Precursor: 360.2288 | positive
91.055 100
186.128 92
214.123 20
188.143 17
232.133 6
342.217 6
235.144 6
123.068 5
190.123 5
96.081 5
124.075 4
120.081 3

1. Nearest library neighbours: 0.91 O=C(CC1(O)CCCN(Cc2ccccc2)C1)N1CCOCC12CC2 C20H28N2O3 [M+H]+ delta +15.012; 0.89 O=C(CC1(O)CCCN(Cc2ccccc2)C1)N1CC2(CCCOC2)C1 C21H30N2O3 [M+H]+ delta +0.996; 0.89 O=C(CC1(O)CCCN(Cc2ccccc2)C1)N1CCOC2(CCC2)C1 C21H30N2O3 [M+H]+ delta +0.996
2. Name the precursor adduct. [M+H]+
3. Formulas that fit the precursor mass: C20H29N3O3 (+1.8 ppm), C17H33ClF3NO (+3.5 ppm), C16H33F3NO2P (+4.0 ppm), C13H26FN9O2 (+6.1 ppm); 28 CHNOPSFCl formulas within 10 ppm
4. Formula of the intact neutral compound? C20H29N3O3
5. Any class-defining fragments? 91.055 = benzyl/tropylium
6. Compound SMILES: CC1(C)C(=O)NCCN1C(=O)CC1(O)CCCN(Cc2ccccc2)C1
7. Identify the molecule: 4-[2-(1-benzyl-3-hydroxypiperidin-3-yl)acetyl]-3,3-dimethylpiperazin-2-one
8. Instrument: Bruker timsTOF Pro 2
9. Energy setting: 40 eV
10. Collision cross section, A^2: 190.3
